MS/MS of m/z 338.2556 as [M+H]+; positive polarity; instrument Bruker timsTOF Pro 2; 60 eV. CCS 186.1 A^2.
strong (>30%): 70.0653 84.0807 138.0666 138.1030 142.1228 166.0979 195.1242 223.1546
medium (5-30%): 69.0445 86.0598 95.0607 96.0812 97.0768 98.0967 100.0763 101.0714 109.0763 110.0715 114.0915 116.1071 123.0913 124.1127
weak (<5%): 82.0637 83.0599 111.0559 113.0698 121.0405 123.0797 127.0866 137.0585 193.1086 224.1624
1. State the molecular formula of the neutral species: C17H31N5O2
2. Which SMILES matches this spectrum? c1(C)nn(CC)c(C)c1NC(=O)N(C)CCN1CC(C)OC(C)C1
